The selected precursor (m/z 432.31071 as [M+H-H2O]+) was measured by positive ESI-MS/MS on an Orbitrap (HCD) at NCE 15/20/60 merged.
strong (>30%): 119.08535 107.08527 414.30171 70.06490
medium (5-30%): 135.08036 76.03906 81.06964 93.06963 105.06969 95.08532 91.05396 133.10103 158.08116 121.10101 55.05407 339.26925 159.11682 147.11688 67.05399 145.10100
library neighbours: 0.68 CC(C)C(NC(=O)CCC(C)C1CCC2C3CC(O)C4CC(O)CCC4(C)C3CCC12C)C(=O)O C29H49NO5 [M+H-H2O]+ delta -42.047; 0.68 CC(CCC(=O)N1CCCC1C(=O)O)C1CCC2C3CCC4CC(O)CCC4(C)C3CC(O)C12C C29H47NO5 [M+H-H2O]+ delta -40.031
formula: C26H43NO5
fragments: 414.30171 C26H40NO3+, 135.08036 C9H11O+, 119.08535 C9H11+, 107.08527 C8H11+, 93.06963 C7H9+, 81.06964 C6H9+, 76.03906 C2H6NO2+, 70.06490 C4H8N+
neutral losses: H2O (water) to 414.30171
class: Lipids and lipid-like molecules > Steroids and steroid derivatives > Bile acids, alcohols and derivatives
np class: Terpenoids; Steroids
groups: carboxylic acid; amide; alcohol; steroid-type tetracycle
smiles: CC(CCC(=O)NCC(=O)O)C1CCC2C3C(O)CC4CC(O)CCC4(C)C3CCC12C
reported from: Homo sapiens
